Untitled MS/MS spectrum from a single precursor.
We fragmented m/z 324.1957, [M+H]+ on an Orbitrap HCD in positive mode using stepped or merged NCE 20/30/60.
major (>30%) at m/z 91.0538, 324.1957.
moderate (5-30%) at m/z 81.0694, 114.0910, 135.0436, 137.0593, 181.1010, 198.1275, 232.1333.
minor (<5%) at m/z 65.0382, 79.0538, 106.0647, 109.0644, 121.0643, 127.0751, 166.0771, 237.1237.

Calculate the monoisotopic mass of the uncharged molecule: 323.1885. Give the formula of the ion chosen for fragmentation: C21H26NO2+. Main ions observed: 198.1275 C14H16N+; 181.1010 C14H13+; 114.0910 C6H12NO+; 91.0538 C7H7+; 81.0694 C6H9+. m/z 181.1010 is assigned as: C14H13+. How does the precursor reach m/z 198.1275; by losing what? C7H10O2. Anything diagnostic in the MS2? 91.0538 = benzyl/tropylium. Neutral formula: C21H25NO2. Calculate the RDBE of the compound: 10. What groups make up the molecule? carboxylic acid; tertiary amine; benzene ring. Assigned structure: O=C(O)C1CCC(N(Cc2ccccc2)Cc2ccccc2)CC1.
